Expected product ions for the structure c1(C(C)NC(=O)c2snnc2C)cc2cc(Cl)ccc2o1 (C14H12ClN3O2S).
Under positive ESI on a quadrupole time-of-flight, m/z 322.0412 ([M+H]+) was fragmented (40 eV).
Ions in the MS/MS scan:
Mz 101.0175 Int 87
Mz 115.0550 Int 19
Mz 116.0626 Int 22
Mz 144.0232 Int 34
Mz 144.0580 Int 21
Mz 151.0314 Int 14
Mz 179.0265 Int 100
